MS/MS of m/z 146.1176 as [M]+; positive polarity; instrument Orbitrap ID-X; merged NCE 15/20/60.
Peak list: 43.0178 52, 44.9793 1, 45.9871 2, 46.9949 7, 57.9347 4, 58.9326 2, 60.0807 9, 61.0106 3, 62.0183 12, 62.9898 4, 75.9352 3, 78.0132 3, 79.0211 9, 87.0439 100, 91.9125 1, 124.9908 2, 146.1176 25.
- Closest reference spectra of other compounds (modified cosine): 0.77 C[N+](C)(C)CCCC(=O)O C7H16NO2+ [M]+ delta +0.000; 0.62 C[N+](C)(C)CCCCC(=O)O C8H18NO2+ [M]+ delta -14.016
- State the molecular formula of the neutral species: C7H16NO2+
- Identify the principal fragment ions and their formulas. 87.0439 C4H7O2+, 60.0807 C3H10N+, 43.0178 C2H3O+
- Structural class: Organonitrogen compounds / Quaternary ammonium salts
- Metabolite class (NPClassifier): Fatty acids / Fatty esters
- Detected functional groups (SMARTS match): ester; quaternary ammonium
- Assigned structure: CC(=O)OCC[N+](C)(C)C
- Any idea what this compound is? acetylcholine
